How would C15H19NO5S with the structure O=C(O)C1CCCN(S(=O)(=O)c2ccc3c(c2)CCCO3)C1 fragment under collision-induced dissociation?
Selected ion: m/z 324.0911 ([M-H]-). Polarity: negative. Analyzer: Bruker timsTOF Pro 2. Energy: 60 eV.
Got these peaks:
m/z: 63.9632 | I: 24 O2S-; m/z: 120.0458 | I: 28; m/z: 123.9991 | I: 16 C6H4OS-; m/z: 133.0656 | I: 31 C9H9O-; m/z: 168.9953 | I: 14 C7H5O3S-; m/z: 184.0076 | I: 66 C7H6NO3S-; m/z: 197.0285 | I: 100 C9H9O3S-; m/z: 212.0372 | I: 29 C9H10NO3S-
Collision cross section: 170.0
